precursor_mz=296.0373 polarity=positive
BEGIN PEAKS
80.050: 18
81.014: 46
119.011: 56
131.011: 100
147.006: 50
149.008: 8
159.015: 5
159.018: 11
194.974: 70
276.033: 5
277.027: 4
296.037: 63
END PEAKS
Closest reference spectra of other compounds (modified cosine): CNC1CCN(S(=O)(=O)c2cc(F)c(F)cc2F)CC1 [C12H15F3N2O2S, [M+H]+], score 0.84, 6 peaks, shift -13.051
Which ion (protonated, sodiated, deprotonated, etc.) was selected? [M+H-H2O]+
Formula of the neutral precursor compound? C11H11F4NO3S
Can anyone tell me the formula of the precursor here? C11H10F4NO2S+
For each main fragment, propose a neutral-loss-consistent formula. 194.974 C6H2F3O2S+, 131.011 C6H2F3+, 81.014 C5H2F+
Structural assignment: O=S(=O)(c1cc(F)c(F)cc1F)N1CC(F)CC1CO
MS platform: Bruker timsTOF Pro 2
CE: stepped 20/40/60 eV
Collision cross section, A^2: 150.2
